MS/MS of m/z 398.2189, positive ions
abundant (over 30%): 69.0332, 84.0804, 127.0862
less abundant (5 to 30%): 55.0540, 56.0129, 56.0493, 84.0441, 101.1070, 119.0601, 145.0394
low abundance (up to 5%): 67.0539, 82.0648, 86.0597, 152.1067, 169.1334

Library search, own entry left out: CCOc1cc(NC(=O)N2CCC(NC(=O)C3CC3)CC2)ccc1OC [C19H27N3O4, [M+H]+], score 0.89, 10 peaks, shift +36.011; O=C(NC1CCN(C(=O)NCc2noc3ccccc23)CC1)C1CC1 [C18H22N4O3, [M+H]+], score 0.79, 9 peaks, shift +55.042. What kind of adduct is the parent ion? [M+H]+. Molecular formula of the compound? C21H27N5O3. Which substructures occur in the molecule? amide, urea, benzene ring, piperidine. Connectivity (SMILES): CC(CNC(=O)N1CCC(NC(=O)C2CC2)CC1)c1nc(-c2ccccc2)no1. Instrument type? Orbitrap ID-X. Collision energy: 60% (normalized).
